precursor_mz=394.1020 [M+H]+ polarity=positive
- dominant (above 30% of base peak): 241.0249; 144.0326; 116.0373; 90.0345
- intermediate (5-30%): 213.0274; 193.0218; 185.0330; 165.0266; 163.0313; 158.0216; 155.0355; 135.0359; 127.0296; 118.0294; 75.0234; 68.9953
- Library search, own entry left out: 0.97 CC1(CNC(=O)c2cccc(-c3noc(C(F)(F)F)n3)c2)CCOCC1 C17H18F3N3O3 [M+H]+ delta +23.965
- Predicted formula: C18H14F3N3O4
- Fragment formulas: 213.0274 C9H4F3N2O+, 185.0330 C8H4F3N2+, 127.0296 C8H3N2+, 116.0373 C7H4N2+, 75.0234 C6H3+, 68.9953 CF3+
- Can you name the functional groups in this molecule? amide, methoxy, benzene ring, trifluoromethyl
- Annotation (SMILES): COc1ccc(OC)c(NC(=O)c2ccc(-c3noc(C(F)(F)F)n3)cc2)c1
- State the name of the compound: N-(2,5-dimethoxyphenyl)-4-[5-(trifluoromethyl)-1,2,4-oxadiazol-3-yl]benzamide
- MS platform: Bruker timsTOF Pro 2
- Energy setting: 60 eV
- Collision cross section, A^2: 190.6
